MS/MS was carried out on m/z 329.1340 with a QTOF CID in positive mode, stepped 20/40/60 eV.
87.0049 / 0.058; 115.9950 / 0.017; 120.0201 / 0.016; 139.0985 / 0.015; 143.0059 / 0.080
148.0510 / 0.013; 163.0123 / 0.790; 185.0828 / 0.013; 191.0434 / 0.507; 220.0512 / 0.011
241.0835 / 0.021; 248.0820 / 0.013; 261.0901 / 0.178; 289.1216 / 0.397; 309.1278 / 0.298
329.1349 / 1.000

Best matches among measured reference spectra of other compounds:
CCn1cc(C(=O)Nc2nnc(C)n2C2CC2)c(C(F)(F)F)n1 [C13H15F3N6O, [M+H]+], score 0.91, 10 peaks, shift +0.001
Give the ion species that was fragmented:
[M+H]+
Formula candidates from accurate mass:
C10H16F4N6O2 (-1.1 ppm), C13H15F3N6O (+2.4 ppm), C18H17F5 (+5.1 ppm), C18H20N2O2S (+6.6 ppm), C8H18F2N8O2S (+7.8 ppm); 60 CHNOPSFCl formulas within 10 ppm
Formula:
C13H15F3N6O
Which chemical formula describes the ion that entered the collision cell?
C13H16F3N6O+
Proposed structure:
CCn1cc(C(=O)Nc2nnc3n2CCCC3)c(C(F)(F)F)n1
